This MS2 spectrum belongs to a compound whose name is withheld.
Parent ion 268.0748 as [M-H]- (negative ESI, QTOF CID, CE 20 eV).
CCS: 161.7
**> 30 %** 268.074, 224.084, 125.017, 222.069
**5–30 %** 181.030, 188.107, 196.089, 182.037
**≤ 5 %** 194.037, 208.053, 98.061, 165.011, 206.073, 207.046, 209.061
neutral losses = CO2 (carbon dioxide) to 224.084; CH2O2 (formic acid (or H2O + CO)) to 222.069
formula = C13H16ClNO3
groups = carboxylic acid, amide, benzene ring, aryl chloride
smiles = c1cc(Cl)c(C)c(C(=O)N(C)C(CC)C(=O)O)c1
name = 2-[1-(3-chloro-2-methylphenyl)-N-methylformamido]butanoic acid
